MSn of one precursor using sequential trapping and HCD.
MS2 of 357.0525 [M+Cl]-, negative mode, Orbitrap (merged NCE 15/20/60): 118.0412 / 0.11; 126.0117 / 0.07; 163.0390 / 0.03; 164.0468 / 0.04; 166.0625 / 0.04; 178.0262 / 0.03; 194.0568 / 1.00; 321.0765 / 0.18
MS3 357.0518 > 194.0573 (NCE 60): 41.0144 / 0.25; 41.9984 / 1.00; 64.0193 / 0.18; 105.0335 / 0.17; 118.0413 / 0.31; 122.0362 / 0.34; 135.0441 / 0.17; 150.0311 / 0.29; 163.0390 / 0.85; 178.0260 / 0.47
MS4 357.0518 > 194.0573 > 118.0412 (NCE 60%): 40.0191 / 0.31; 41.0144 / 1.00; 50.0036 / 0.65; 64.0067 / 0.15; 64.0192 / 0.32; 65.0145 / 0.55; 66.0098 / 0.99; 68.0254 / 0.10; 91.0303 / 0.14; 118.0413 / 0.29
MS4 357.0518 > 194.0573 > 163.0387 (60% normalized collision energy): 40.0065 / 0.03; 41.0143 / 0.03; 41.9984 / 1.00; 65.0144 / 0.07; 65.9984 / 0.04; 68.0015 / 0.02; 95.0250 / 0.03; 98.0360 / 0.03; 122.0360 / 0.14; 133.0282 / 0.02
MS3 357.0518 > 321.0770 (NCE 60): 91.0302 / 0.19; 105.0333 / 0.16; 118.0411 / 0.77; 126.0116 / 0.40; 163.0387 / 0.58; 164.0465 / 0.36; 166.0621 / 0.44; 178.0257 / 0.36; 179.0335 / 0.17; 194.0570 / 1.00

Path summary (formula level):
C14H15Cl2N4O3- -(C6H7Cl2N)-> C8H8N3O3- -(C2H4O3)-> C6H4N3-
C14H15Cl2N4O3- -(C6H7Cl2N)-> C8H8N3O3- -(CH3O)-> C7H5N3O2-
C14H15Cl2N4O3- -(ClH)-> C14H14ClN4O3-
Q: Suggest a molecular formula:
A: C14H15ClN4O3
Q: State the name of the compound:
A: 2-[2-AMINO-4-(METHOXYMETHYL)-6-OXO-1,6-DIHYDROPYRIMIDIN-1-YL]-N-(4-CHLOROPHENYL)ACETAMIDE
Q: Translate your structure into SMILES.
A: COCc1cc(=O)n(CC(=O)Nc2ccc(Cl)cc2)c(N)n1
